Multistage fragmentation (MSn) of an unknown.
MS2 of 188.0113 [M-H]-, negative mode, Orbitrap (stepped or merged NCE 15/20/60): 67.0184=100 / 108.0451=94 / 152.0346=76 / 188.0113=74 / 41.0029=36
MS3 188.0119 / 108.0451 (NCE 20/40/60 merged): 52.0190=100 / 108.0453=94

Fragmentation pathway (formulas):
C7H7ClNO3-, minus CHClO2 gives C6H6NO-
Give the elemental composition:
C7H8ClNO3
Give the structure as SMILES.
c1(C)noc(Cl)c1CCC(=O)O
